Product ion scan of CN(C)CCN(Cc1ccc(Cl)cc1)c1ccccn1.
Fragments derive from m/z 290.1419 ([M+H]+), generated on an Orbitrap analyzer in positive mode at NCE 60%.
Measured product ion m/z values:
m/z (Th)	RA
72.0806	55
119.0603	422
120.0681	204
125.0152	1000
245.0847	30
